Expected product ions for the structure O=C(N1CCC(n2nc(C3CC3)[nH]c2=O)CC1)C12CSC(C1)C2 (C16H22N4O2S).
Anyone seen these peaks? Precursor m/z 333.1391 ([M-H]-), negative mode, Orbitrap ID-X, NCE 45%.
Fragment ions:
41.998 = 4 = CNO-, 99.027 = 2 = C5H7S-, 108.045 = 2 = C6H6NO-, 123.043 = 14 = C5H5N3O-, 124.051 = 58 = C5H6N3O-, 142.033 = 4 = C6H8NOS-, 178.098 = 19 = C9H12N3O-, 205.109 = 4 = C10H13N4O-, 207.124 = 100 = C10H15N4O-, 333.139 = 15 = C16H21N4O2S-
